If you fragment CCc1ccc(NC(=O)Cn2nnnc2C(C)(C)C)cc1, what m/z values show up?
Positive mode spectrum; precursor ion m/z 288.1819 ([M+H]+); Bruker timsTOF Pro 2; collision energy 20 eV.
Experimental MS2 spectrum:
x=106.0651 y=0.06 <C7H8N+>, x=134.0602 y=0.22 <C8H8NO+>, x=134.0968 y=0.11 <C9H12N+>, x=162.0917 y=0.27 <C10H12NO+>, x=189.1026 y=0.11, x=245.1650 y=0.10, x=288.1823 y=1.00 <C15H22N5O+>
Collision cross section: 178.0
